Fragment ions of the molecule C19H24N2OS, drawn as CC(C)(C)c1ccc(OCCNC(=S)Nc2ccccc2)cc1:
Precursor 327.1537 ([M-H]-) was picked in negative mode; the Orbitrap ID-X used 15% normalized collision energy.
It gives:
57.9749[8];117.0447[54];149.0958[100];177.0476[18]
